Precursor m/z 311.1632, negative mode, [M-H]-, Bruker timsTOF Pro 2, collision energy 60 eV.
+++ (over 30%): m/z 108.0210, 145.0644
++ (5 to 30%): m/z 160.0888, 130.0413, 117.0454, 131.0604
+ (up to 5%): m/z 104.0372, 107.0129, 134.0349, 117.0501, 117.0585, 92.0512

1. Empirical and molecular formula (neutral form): C16H20N6O
2. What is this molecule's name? 1,3,6-trimethyl-N-[1-(propan-2-yl)-1H-pyrazol-5-yl]-1H-pyrazolo[3,4-b]pyridine-4-carboxamide
3. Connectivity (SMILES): CC(C)n1nccc1NC(=O)c1cc(C)nc2c1c(C)nn2C
